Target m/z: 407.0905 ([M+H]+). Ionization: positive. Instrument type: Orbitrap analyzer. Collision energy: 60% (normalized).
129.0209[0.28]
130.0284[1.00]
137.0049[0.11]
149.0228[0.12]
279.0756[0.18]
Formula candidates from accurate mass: C21H15ClN4O3 (-0.1 ppm), C12H25ClFN4O2PS2 (+0.8 ppm), C12H8F6N10 (-1.3 ppm), C16H23ClF4OS2 (+4.2 ppm), C15H16F6O6 (-4.6 ppm); 120 CHNOPSFCl formulas within 5 ppm
State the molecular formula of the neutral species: C21H15ClN4O3
Identify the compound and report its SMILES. COc1ccc(NC(=O)c2ccc(C#N)cc2)c(C(=O)Nc2ccc(Cl)cn2)c1
